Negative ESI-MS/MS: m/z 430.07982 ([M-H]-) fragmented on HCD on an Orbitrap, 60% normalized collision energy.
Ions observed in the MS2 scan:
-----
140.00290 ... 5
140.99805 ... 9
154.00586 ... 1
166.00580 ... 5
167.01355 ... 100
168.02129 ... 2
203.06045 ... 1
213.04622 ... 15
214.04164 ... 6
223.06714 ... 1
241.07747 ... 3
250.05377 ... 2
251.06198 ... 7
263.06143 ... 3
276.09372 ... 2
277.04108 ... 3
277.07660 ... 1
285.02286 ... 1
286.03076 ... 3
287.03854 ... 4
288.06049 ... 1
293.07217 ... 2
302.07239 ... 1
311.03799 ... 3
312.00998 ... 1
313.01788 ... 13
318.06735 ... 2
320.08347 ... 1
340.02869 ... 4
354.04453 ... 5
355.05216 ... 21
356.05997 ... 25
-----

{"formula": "C21H19ClFN3O2S", "smiles": "COc1ccc(Nc2c(C(=O)N3CCSCC3)cnc3ccc(F)cc23)cc1Cl"}
